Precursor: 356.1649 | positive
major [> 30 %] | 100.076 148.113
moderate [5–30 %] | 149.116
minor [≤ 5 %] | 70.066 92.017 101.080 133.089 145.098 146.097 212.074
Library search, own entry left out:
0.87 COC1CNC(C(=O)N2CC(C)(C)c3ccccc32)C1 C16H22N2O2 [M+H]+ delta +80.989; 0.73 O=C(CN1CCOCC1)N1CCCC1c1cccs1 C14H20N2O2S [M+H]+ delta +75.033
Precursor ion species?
[M+H]+
Candidate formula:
C16H25N3O4S
Marker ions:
100.076 = methylene-morpholinium
Translate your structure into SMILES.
CC(NC(=O)CN1CCOCC1)c1ccc(S(=O)(=O)N(C)C)cc1
Instrument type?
Bruker timsTOF Pro 2
Collision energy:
40 eV
CCS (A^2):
187.2
